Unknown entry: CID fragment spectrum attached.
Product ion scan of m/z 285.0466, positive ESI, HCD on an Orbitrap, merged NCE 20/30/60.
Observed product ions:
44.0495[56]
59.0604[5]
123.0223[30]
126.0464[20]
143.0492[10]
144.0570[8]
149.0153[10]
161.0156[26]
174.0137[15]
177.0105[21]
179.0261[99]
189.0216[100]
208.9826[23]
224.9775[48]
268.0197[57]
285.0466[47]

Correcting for [M+H]+, the parent compound comes out at 285.0466 - 1.0073 = 284.0393 Da.
Mass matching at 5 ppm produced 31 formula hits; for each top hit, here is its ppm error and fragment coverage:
C7H10F2N4O4S +0.8 ppm, 79%
C5H12F4N4OS2 +1.6 ppm, 77%
C6H8F3N6O2P -1.8 ppm, 67%
C12H13ClN2O2S +2.5 ppm, 100%
C11H13N2O3PS +3.1 ppm, 100%
C12H13ClN2O2S and C11H13N2O3PS tie on the fragments. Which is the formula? C12H13ClN2O2S (+2.5 ppm, RDBE 7).
Annotated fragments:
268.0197 C12H11ClNO2S+, loss of ammonia (H3N)
224.9775 C10H6ClO2S+, loss of C2H8N2
208.9826 C10H6ClOS+, loss of C2H8N2O
161.0156 C10H6Cl+, loss of C2H8N2O2S
126.0464 C10H6+, loss of C2H8ClN2O2S
123.0223 C2H7N2O2S+, loss of C10H7Cl
59.0604 C2H7N2+, loss of C10H7ClO2S
44.0495 C2H6N+, loss of C10H8ClNO2S
Fragment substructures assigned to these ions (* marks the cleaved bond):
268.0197 *CCNS(=O)(=O)c1cccc2c(Cl)cccc12
224.9775 *S(=O)(=O)c1cccc2c(Cl)cccc12
161.0156 *c1cccc2c(Cl)cccc12
126.0464 *c1cccc2c(*)cccc12
Confirmed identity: N-(2-Aminoethyl)-5-chloronaphthalene-1-sulfonamide, C12H13ClN2O2S, NCCNS(=O)(=O)c1cccc2c(Cl)cccc12
